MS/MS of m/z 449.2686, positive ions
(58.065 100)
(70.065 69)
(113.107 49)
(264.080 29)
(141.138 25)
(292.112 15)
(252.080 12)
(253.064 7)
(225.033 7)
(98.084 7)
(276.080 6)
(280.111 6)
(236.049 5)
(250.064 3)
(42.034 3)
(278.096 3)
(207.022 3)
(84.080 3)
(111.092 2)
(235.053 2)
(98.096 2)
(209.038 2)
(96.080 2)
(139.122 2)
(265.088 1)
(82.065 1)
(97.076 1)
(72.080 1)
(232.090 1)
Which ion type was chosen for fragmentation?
[M+H]+
Formula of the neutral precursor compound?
C22H36N6O2S
Fragment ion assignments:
292.112 C14H18N3O2S+; 264.080 C12H14N3O2S+; 252.080 C11H14N3O2S+; 141.138 C8H17N2+; 113.107 C6H13N2+; 98.084 C5H10N2+; 70.065 C4H8N+; 58.065 C3H8N+
Diagnostic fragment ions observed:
58.065 = dimethyliminium
Top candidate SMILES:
CCOC(=O)c1sc2nc(CN(C)C)nc(N(C)CCCN3CCN(C)CC3)c2c1C
Instrument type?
Orbitrap ID-X
Energy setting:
NCE 60%
